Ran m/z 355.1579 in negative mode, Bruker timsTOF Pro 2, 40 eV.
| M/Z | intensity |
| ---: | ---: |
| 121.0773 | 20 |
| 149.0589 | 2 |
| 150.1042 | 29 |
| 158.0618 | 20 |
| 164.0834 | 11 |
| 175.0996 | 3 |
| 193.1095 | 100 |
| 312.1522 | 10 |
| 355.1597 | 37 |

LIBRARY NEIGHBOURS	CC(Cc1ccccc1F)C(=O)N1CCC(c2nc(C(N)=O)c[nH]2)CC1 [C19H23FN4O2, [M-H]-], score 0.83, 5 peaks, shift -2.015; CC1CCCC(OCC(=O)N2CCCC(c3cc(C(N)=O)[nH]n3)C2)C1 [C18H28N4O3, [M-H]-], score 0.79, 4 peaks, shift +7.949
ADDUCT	[M-H]-
CANDIDATE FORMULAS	C19H21FN4O2 (+0.9 ppm), C22H20N4O (+4.1 ppm), C9H22F2N10OS (-4.2 ppm); 61 CHNOPSFCl formulas within 10 ppm
FORMULA	C19H21FN4O2
PRECURSOR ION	C19H20FN4O2-
SMILES	NC(=O)c1c[nH]c(C2CCN(C(=O)C3CC3c3ccccc3F)CC2)n1
